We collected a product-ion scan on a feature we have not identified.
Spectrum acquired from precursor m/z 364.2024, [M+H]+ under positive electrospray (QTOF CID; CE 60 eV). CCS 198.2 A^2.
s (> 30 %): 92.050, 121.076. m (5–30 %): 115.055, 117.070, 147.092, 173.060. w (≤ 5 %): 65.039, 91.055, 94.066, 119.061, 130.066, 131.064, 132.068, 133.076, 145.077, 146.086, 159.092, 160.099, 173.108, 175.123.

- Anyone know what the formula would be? C22H25N3O2
- Top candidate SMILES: Cc1ccc(N2CCC(NC(=O)c3cc4cc(C)c(C)cc4o3)CC2)nc1
